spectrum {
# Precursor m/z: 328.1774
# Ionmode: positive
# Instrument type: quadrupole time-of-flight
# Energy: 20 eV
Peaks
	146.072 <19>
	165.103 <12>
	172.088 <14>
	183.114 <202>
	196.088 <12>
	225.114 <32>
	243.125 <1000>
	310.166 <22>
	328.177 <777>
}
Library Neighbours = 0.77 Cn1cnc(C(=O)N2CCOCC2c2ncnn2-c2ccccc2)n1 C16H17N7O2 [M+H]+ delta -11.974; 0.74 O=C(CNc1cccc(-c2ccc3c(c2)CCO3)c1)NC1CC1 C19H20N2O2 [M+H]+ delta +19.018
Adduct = [M+H]+
Formula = C17H21N5O2
Smiles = O=C(CN1CC(O)CC1c1n[nH]c(-c2ccccc2)n1)NC1CC1
Name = N-cyclopropyl-2-[(2S,4R)-4-hydroxy-2-(5-phenyl-1H-1,2,4-triazol-3-yl)pyrrolidin-1-yl]acetamide
